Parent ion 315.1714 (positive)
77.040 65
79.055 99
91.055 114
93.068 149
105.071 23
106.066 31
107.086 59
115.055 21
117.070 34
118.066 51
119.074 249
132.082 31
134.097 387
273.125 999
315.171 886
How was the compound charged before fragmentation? [M+H]+. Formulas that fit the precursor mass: C10H24ClFN6O2 (+2.5 ppm), C18H22N2O3 (+3.4 ppm), C13H28FO5P (-5.5 ppm), C15H26N2O3S (-7.3 ppm); 36 CHNOPSFCl formulas within 10 ppm. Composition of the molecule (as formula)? C18H22N2O3. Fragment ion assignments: 273.125 C15H17N2O3+; 134.097 C9H12N+; 132.082 C9H10N+; 119.074 C8H9N+; 118.066 C8H8N+; 117.070 C9H9+; 91.055 C7H7+; 77.040 C6H5+. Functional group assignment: ester; pyridine. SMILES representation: CC(C)OC(=O)c1ccn(Cc2cccc(C(C)C)n2)c(=O)c1. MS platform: Bruker timsTOF Pro 2. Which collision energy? 20/40/60 eV combined. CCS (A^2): 179.2.
